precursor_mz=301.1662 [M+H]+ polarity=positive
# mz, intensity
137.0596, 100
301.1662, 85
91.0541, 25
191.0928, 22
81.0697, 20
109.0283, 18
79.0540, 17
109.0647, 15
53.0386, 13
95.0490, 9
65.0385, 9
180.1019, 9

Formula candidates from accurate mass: C16H20N4O2 (+1.0 ppm), C9H20N10S (-1.3 ppm), C8H24N6O4S (+3.2 ppm); 12 CHNOPSFCl formulas within 5 ppm
Top-ranked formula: C16H20N4O2
Fragment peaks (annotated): 191.0928 C9H11N4O+, 137.0596 C8H9O2+, 91.0541 C7H7+
Elucidated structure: CC(C)c1ccoc1C(=O)N1CCN(c2cccnn2)CC1
MS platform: Orbitrap ID-X, MSn scans merged into one pseudo-MS2
Collision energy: merged NCE 20/30/40/60
